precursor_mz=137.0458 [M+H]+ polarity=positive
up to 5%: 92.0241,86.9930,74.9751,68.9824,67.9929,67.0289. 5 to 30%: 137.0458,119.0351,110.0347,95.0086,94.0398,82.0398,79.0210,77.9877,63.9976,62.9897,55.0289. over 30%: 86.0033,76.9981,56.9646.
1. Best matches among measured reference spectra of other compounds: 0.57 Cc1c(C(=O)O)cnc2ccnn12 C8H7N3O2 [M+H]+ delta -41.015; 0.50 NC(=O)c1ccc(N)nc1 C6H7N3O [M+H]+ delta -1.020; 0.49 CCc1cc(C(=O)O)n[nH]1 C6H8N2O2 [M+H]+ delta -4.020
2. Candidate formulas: C5H4N4O (+0.1 ppm), C5H12S2 (+3.5 ppm)
3. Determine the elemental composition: C5H4N4O
4. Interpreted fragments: 119.0351 C5H3N4+
5. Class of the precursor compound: Purines and purine derivatives
6. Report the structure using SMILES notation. n1c[nH]c2nc[nH]c2c1=O
7. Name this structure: Hypoxanthine
8. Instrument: Orbitrap ID-X
9. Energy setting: NCE 60
